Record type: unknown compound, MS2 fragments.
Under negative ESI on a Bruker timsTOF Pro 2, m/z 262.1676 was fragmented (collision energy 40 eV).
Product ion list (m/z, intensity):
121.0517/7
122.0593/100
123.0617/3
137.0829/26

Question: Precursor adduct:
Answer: [M-H]-
Question: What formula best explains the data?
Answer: C13H21N5O
Question: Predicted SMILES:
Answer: C1CCC1C(C)NC(=O)Nc1cnc(N(C)C)nc1
